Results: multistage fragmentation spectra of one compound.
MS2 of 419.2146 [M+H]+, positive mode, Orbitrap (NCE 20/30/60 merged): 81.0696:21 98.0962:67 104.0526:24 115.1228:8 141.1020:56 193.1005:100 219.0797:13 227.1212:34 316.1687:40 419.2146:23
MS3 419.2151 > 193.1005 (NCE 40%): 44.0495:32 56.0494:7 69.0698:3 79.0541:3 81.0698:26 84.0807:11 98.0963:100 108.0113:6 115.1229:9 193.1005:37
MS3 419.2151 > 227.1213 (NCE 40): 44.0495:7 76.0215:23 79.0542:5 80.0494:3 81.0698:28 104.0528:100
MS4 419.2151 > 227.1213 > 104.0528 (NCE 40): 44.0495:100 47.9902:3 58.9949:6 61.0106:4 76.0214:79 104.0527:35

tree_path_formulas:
C18H35N4O3S2+ -(C11H18N2OS)-> C7H17N2O2S+
C18H35N4O3S2+ -(C7H16N2O2S)-> C11H19N2OS+ -(C7H9NO)-> C4H10NS+
formula: C18H34N4O3S2
smiles: CS(=O)(=O)NCC1CCCCN1C(=O)NCC1(N2CCSCC2)CCCC1
